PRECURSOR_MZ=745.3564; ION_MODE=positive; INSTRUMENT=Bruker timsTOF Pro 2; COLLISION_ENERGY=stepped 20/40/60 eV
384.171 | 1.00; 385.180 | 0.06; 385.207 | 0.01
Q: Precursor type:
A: [2M+Na]+
Q: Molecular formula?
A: C19H27N3O2S
Q: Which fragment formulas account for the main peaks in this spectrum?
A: 384.171 C19H27N3NaO2S+
Q: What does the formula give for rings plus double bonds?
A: 8
